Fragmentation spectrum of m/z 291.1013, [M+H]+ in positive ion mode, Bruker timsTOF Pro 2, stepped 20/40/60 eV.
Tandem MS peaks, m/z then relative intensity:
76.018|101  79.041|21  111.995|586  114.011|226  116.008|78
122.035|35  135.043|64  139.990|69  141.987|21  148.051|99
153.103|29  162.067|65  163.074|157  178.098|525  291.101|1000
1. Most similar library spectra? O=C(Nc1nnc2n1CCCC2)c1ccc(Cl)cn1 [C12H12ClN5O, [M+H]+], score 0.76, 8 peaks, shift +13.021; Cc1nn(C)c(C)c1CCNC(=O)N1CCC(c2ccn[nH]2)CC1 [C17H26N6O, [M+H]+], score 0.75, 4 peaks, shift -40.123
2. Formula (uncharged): C14H15ClN4O
3. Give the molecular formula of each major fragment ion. 178.098 C9H12N3O+, 162.067 C8H8N3O+, 139.990 C6H3ClNO+, 122.035 C5H4N3O+, 114.011 C5H5ClN+, 111.995 C5H3ClN+, 76.018 C5H2N+
4. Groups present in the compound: amide, pyridine, aryl chloride
5. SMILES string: CC(C)(C)c1ccc(NC(=O)c2cc(Cl)ccn2)nn1
